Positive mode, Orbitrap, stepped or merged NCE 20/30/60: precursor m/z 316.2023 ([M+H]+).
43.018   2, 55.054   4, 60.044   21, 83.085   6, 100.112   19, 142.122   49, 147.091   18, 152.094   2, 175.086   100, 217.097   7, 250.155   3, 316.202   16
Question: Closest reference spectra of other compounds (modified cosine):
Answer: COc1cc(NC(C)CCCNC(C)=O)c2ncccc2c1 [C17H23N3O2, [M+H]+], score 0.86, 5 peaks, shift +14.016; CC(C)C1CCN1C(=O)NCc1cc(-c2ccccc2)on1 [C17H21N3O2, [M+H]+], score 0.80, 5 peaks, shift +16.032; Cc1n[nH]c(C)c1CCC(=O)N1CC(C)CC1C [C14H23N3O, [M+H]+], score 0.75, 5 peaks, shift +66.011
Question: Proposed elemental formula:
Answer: C18H25N3O2
Question: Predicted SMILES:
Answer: Cc1cc2c(cc1C)NC(CC(=O)NC1CCCCC1)C(=O)N2
